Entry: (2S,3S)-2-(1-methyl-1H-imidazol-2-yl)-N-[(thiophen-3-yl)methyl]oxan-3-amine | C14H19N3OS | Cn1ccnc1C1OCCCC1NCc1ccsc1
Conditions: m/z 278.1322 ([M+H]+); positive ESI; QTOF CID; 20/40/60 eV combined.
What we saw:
	95.0610[18]
	96.0687[9]
	97.0114[100]
	97.0761[3]
	135.0922[3]
	137.0714[4]
	165.1027[45]
	167.1183[9]
	179.0640[4]
	191.0641[17]
	208.0910[3]
	278.1326[62]
Collision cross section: 160.1
